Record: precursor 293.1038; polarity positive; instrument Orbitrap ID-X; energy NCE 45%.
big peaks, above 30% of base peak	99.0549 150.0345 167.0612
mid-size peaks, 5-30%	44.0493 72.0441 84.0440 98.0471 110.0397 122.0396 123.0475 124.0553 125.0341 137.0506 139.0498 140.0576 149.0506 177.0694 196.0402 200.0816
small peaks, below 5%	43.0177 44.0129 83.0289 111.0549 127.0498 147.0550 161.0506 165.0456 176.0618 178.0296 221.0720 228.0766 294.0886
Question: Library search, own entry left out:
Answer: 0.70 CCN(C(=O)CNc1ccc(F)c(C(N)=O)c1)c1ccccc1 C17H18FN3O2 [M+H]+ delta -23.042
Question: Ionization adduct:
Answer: [M+H]+
Question: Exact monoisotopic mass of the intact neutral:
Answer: 292.0972
Question: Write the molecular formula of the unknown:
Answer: C13H13FN4O3
Question: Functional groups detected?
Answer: amide, aniline nitrogen, benzene ring, aryl fluoride
Question: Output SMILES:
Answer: Cc1cc(NC(=O)CNc2ccc(F)c(C(N)=O)c2)no1
